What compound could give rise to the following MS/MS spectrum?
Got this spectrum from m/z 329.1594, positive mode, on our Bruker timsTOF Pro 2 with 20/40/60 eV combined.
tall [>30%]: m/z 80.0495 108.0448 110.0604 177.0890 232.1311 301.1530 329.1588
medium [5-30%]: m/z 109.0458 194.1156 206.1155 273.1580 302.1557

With [M+H]+ as the ion type, we get M = 329.1594 - 1.0073 = 328.1521.
Exam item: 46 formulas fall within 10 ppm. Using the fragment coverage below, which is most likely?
C12H20F4N4O2 -0.4 ppm, 87%
C10H17FN10O2 +0.4 ppm, 91%
C11H21N8O2P -1.2 ppm, 86%
C15H19F3N4O +3.1 ppm, 95%
C13H16N10O +3.9 ppm, 91%
C15H19F3N4O (+3.1 ppm, RDBE 7) gives the best fit to the product ions.
Explaining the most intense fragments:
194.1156 C9H15F3N+, loss of C6H5N3O
177.0890 C9H12F3+, loss of C6H8N4O
110.0604 C6H8NO+, loss of C9H12F3N3
108.0448 C6H6NO+, loss of C9H14F3N3
80.0495 C5H6N+, loss of C10H14F3N3O
Proposed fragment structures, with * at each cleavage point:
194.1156 *N1C2CCC1CC(CC(F)(F)F)C2
177.0890 *C1CCC(*)CC(CC(F)(F)F)C1
In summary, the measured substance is C=CCn1cc(C(=O)N2C3CCC2CC(CC(F)(F)F)C3)nn1, of composition C15H19F3N4O.
